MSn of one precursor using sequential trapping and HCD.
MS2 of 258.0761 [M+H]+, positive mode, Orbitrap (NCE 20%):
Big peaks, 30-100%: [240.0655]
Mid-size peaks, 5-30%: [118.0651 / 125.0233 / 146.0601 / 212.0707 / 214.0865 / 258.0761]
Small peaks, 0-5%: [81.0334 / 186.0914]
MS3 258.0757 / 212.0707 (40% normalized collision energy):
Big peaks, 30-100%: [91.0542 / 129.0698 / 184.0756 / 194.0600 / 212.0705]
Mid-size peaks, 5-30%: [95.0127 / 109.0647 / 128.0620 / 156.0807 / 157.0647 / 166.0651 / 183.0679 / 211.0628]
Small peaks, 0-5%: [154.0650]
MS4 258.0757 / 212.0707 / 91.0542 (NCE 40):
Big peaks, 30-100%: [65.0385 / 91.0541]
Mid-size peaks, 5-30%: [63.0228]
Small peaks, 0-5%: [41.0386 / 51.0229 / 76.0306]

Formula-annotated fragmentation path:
C14H12NO4+, minus CH2O2 gives C13H10NO2+, minus C6H3NO2 gives C7H7+
Formula: C14H11NO4
Smiles: O=C(O)c1occc1CN1C(=O)Cc2ccccc21
